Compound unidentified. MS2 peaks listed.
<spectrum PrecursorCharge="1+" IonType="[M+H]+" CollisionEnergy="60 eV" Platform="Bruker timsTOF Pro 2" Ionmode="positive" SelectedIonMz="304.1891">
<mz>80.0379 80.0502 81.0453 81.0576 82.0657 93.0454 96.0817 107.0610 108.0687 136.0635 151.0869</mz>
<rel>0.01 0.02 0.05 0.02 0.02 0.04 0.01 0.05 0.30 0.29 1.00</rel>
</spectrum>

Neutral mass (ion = [M+H]+): 304.1891 - 1.0073 = 303.1818 Da.
Only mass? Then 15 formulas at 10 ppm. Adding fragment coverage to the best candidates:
C11H22FN7O2 -0.3 ppm, 100%
C12H26N5O2P -1.9 ppm, 100%
C14H21N7O +3.5 ppm, 100%
C11H25N7OS -7.6 ppm, 100%
Result: C14H21N7O (+3.5 ppm, RDBE 8). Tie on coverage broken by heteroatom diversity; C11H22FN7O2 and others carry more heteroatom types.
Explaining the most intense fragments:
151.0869 C8H11N2O+, loss of C6H11N5
136.0635 C5H6N5+, loss of C9H16N2O
108.0687 C6H8N2+, loss of C8H14N5O
107.0610 C6H7N2+, loss of C8H15N5O
93.0454 C5H5N2+, loss of C9H17N5O
81.0453 C4H5N2+, loss of C10H17N5O
Final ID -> CC(C)c1cc(C(=O)NC(C)c2nnnn2C2CC2)nn1C | C14H21N7O
